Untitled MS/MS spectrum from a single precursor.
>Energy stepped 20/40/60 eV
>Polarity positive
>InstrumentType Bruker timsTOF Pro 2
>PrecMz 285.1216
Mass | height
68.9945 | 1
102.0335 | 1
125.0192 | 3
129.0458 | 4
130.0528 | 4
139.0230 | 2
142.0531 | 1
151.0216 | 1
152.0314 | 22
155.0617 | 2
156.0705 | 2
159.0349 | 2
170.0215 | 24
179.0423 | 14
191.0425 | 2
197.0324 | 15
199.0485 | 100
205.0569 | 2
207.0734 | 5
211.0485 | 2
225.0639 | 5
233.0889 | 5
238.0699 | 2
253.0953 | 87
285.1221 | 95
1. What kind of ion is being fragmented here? [M+H]+
2. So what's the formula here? C14H15F3N2O
3. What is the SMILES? COC1CCN(c2ccc(C#N)c(C(F)(F)F)c2)CC1
